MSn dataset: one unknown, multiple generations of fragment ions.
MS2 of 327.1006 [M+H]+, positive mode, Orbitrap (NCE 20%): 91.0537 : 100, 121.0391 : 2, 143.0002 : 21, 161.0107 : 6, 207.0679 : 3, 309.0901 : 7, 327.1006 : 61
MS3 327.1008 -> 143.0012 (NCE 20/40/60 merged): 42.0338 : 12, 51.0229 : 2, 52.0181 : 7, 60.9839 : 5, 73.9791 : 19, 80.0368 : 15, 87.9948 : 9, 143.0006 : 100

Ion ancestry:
C17H16ClN4O+ -(C12H12N2)-> C5H4ClN2O+
{"formula": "C17H15ClN4O", "smiles": "Cn1cc(Cl)c(C(=O)N(Cc2ccccc2)c2ccccn2)n1"}
